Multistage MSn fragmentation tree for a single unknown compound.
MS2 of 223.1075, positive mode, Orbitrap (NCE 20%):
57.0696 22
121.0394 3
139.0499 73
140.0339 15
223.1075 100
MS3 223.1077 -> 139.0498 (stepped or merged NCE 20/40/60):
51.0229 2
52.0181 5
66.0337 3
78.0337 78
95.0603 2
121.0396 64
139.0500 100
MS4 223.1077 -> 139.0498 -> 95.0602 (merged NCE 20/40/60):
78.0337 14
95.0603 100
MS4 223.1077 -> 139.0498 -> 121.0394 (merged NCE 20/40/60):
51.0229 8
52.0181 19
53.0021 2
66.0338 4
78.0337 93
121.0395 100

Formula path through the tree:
C11H15N2O3+ -(C5H8O)-> C6H7N2O2+ -(CO2)-> C5H7N2+
C11H15N2O3+ -(C5H8O)-> C6H7N2O2+ -(H2O)-> C6H5N2O+
Which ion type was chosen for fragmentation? [M+H]+
Formula: C11H14N2O3
Can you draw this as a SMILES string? c1nccc(NC(=O)C(C)(C)C)c1C(=O)O
